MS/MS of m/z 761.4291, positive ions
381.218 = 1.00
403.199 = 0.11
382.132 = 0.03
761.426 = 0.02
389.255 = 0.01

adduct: [2M+H]+
formula: C23H28N2O3
instrument: Bruker timsTOF Pro 2
collision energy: 20 eV
ccs: 277.8
